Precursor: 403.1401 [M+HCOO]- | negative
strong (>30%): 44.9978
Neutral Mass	358.1416
Formula	C20H22O6
Rdbe	10
Groups	lactone; alcohol; furan
Smiles	CC12CC(c3ccoc3)OC(=O)C1CCC1(C)C2C2C=CC1(O)C(=O)O2
Name	Columbin
Main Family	Menispermaceae
Instrument	Orbitrap ID-X
Collision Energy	60% (normalized)
